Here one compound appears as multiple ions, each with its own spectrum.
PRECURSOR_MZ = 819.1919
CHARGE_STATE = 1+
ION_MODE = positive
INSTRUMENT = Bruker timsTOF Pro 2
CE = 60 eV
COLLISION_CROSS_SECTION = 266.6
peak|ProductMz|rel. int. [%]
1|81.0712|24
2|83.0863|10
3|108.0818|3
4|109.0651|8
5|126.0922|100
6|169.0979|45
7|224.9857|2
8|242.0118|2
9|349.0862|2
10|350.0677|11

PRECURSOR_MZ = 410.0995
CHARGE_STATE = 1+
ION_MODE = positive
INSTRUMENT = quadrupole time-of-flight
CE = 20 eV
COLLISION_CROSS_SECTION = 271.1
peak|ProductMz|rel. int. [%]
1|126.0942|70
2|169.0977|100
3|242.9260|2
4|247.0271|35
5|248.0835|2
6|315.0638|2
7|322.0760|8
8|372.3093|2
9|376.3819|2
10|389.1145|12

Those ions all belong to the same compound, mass 409.0923 from 819.1919 as [2M+H]+, 409.0922 from 410.0995 as [M+H]+.
FORMULA: C15H18F3N3O5S
FRAGMENTS: from the [M+H]+ precursor, 169.0977 C8H13N2O2+
SMILES: NC(=O)NC(=O)C1CCC(NS(=O)(=O)c2cccc(OC(F)(F)F)c2)CC1
NAME: {4-[3-(trifluoromethoxy)benzenesulfonamido]cyclohexanecarbonyl}urea
